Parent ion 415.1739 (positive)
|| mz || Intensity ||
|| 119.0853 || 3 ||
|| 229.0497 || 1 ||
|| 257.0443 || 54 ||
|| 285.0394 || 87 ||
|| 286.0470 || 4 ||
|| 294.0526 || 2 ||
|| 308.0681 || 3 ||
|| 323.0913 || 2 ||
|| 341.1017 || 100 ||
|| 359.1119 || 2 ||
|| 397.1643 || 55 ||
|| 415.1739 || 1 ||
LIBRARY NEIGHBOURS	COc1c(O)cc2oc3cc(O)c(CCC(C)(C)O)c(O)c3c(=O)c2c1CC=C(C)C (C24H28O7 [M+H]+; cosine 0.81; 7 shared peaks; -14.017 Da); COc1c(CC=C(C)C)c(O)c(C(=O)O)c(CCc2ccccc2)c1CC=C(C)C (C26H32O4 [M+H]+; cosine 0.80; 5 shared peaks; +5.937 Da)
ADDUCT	[M+H]+
FORMULA	C23H26O7
FRAGMENTS	397.1643 C23H25O6+; 341.1017 C19H17O6+; 286.0470 C15H10O6+; 285.0394 C15H9O6+; 257.0443 C14H9O5+
RDBE	11
SMILES	Oc1c(CC=C(C)C)c(O)cc2oc3cc(O)c(O)c(CCC(C)(C)O)c3c(=O)c12
NAME	Garcinone C
REPORTED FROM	Garcinia mangostana, Garcinia xipshuanbannaensis
INSTRUMENT	Orbitrap ID-X
COLLISION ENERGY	stepped or merged NCE 15/20/60
